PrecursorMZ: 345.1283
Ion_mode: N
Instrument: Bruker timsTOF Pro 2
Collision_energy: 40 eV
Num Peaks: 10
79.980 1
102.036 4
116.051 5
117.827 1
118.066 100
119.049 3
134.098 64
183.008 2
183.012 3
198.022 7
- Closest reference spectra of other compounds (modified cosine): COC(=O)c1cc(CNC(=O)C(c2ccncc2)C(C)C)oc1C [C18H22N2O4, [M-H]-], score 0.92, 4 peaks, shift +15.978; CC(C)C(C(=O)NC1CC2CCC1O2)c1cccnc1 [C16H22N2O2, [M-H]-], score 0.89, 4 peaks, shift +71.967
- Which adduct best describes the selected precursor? [M-H]-
- Molecular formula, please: C18H22N2O3S
- Parent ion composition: C18H21N2O3S-
- Which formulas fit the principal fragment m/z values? 198.022 C8H8NO3S-, 134.098 C9H12N-, 118.066 C8H8N-
- Deduced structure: CC(C)C(CNS(=O)(=O)c1ccc2c(c1)CCO2)c1cccnc1
